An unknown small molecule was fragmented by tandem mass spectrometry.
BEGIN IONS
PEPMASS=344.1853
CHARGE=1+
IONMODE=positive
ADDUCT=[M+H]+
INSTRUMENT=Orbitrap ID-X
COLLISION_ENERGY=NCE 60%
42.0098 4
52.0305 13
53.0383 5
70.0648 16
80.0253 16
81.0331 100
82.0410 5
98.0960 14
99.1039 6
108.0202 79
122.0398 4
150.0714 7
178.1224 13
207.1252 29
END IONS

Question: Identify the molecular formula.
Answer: C20H25NO4
Question: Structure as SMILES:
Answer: CCOc1ccc(OCc2ccc(C(=O)N3CCC(C)CC3)o2)cc1
